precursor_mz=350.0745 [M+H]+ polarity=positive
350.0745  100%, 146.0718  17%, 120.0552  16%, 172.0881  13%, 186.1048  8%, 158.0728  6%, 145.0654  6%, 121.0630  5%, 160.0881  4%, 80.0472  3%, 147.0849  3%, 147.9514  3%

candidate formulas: C13H15Cl2F2N5 (-0.1 ppm), C14H15N5O2S2 (+1.5 ppm), C19H9F2N3O2 (+2.7 ppm), C10H21ClFN3O3S2 (-7.1 ppm); 108 CHNOPSFCl formulas within 10 ppm
formula: C14H15N5O2S2
smiles: O=S(=O)(c1cscn1)N1CCCC(c2nnc3ccccn23)C1
instrument: Bruker timsTOF Pro 2
collision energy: 20/40/60 eV combined
ccs: 172.1
